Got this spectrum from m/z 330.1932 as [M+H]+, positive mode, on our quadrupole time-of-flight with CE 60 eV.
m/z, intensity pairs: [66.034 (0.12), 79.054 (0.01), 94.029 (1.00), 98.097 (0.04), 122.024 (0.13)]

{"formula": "C17H23N5O2", "groups": "amide; pyridine; piperidine", "smiles": "CC(C)Oc1cccc(C(=O)N2CCCC(Cn3cncn3)C2)n1"}
